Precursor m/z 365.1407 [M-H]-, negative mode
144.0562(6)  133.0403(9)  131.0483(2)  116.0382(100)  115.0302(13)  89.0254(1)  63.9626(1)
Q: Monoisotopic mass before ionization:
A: 366.1474
Q: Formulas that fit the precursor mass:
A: C11H25ClF2N4O5 (-0.5 ppm), C15H22N6O3S (+1.5 ppm), C14H25Cl2FN6 (-6.0 ppm), C19H24ClFN2O2 (-8.4 ppm); 90 CHNOPSFCl formulas within 10 ppm
Q: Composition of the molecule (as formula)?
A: C15H22N6O3S
Q: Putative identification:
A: N-[2-(2,6-dimethylmorpholin-4-yl)ethyl]-3-(1H-1,2,3,4-tetrazol-1-yl)benzene-1-sulfonamide
Q: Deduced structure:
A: CC1CN(CCNS(=O)(=O)c2cccc(-n3cnnn3)c2)CC(C)O1
Q: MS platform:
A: Bruker timsTOF Pro 2
Q: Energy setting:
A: 60 eV
Q: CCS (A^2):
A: 188.5
